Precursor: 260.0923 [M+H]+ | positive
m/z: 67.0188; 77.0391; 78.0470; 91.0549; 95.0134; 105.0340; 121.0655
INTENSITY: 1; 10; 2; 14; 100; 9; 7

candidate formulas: C6H15ClFN5O3 (+1.1 ppm), C14H13NO4 (+2.2 ppm), C5H12F3N7S (+9.0 ppm); 22 CHNOPSFCl formulas within 10 ppm
formula: C14H13NO4
fragments: 121.0655 C8H9O+; 105.0340 C7H5O+; 95.0134 C5H3O2+; 91.0549 C7H7+; 77.0391 C6H5+
diagnostic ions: 91.0549 = benzyl/tropylium, 77.0391 = phenyl
smiles: C(=O)(OC)C(NC(=O)c1ccoc1)c1ccccc1
instrument: Bruker timsTOF Pro 2
collision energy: 60 eV
ccs: 153.2
